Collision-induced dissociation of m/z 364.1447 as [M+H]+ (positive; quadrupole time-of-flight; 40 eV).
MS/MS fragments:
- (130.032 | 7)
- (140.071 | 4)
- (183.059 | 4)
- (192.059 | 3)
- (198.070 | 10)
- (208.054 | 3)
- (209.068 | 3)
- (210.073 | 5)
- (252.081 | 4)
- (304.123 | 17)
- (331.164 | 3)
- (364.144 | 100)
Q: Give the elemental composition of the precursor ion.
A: C16H22N5O3S+
Q: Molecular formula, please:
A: C16H21N5O3S
Q: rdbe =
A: 9
Q: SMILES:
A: COC(=O)C1CCn2c(nnc2-c2sc(N3CCOCC3)nc2C)C1
